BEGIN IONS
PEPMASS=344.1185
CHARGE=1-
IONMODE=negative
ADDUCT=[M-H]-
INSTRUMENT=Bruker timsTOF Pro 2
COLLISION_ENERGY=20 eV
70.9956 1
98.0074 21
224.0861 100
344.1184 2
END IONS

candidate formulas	C16H19N5O2S (-0.5 ppm), C13H23ClF3N3S (+1.3 ppm), C9H22ClFN7O2P (+3.7 ppm); 64 CHNOPSFCl formulas within 10 ppm
formula	C16H19N5O2S
fragments	224.0861 C10H14N3OS-; 98.0074 C4H4NS-
smiles	Cc1ncsc1C(=O)NC1CCN(C(=O)Nc2ccncc2)CC1
